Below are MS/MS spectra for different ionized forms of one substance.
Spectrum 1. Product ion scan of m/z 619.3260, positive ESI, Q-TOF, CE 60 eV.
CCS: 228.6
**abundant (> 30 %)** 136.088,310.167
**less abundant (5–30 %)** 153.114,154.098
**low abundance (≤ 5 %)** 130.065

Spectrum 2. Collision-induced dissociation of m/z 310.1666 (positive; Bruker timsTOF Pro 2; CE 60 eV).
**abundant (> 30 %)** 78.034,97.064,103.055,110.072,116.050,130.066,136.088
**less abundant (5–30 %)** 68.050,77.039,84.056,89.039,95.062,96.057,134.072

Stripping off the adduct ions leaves 309.1594 from 619.3260 as [2M+H]+; 309.1593 from 310.1666 as [M+H]+.
1. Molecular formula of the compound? C17H19N5O
2. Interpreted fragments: from the [2M+H]+ precursor, 310.167 C17H20N5O+, 153.114 C7H13N4+, 136.088 C7H10N3+
3. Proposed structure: Cc1nnc2n1CC(NC(=O)CCc1ccc(C#N)cc1)CC2
